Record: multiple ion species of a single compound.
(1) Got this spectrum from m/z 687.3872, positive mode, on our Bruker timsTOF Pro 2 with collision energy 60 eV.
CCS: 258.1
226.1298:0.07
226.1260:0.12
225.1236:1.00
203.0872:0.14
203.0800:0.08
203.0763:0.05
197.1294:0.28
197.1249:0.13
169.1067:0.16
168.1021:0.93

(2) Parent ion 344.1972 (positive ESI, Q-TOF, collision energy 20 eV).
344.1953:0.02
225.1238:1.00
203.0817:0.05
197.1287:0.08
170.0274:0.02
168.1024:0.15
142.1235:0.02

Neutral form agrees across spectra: 343.1900 from 687.3872 as [2M+H]+, 343.1899 from 344.1972 as [M+H]+.
Formula: C19H25N3O3
Fragments: from the [M+H]+ precursor, 225.1238 C11H17N2O3+; 203.0817 C11H11N2O2+; 197.1287 C10H17N2O2+; 168.1024 C9H14NO2+
Smiles: O=C(NCC(=O)N1CCc2ccccc21)N1CCC2(CCOCC2)C1
